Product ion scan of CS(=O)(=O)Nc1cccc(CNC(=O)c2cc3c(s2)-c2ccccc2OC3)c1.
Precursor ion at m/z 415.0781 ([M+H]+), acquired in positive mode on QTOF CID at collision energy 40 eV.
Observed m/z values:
m/z: 78.0467, relInt: 72, id: C6H6+ | m/z: 105.0577, relInt: 95, id: C7H7N+ | m/z: 106.0652, relInt: 46, id: C7H8N+ | m/z: 184.0433, relInt: 999, id: C8H10NO2S+ | m/z: 186.0389, relInt: 50, id: C11H8NS+ | m/z: 187.0215, relInt: 60, id: C11H7OS+ | m/z: 188.0289, relInt: 47, id: C11H8OS+ | m/z: 189.0373, relInt: 81, id: C11H9OS+ | m/z: 215.0167, relInt: 283, id: C12H7O2S+ | m/z: 217.0150, relInt: 22 | m/z: 230.0269, relInt: 48, id: C12H8NO2S+
Collision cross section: 195.8
